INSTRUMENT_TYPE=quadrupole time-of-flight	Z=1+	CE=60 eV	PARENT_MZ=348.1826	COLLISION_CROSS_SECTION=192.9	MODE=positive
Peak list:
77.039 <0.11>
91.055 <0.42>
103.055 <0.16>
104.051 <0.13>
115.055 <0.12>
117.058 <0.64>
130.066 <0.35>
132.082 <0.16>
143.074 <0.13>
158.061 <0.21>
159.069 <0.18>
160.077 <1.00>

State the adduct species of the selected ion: [M+H]+. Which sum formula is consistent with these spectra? C20H21N5O. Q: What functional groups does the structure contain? amide, aniline nitrogen, benzene ring, piperazine. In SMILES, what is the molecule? Cc1ccc(-n2cc(C(=O)N3CCN(c4ccccc4)CC3)nn2)cc1. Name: 1-[1-(4-methylphenyl)-1H-1,2,3-triazole-4-carbonyl]-4-phenylpiperazine.
